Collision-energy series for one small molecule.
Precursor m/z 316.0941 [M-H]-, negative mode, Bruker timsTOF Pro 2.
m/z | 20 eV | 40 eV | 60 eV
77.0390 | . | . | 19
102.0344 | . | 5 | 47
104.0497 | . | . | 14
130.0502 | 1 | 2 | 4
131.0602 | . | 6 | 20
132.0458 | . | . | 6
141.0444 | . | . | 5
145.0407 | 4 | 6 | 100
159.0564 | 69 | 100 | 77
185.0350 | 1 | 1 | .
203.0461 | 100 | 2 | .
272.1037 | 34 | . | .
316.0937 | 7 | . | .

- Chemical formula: C15H15N3O5
- Which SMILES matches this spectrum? O=C(O)C1COCCN1C(=O)Cn1cnc2ccccc2c1=O
